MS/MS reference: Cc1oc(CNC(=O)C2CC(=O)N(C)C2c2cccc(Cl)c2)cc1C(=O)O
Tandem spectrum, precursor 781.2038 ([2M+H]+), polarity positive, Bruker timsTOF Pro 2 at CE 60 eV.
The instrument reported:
{79.019|9 C5H3O+; 139.040|78 C7H7O3+; 235.064|6 C12H12ClN2O+; 342.052|8 C18H13ClNO4+; 373.096|100 C19H18ClN2O4+}
Ion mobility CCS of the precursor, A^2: 272.0
